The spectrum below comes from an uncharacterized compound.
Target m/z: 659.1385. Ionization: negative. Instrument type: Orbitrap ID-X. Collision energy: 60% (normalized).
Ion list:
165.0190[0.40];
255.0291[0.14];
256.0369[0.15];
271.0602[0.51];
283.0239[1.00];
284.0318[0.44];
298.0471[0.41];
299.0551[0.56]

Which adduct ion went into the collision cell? [M+Cl]-. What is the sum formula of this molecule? C28H32O16. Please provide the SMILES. COc1cc(O)c2c(=O)c(OC3OC(CO)C(O)C(O)C3O)c(-c3ccc(OC4OC(CO)C(O)C(O)C4O)cc3)oc2c1. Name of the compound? Complanatuside.
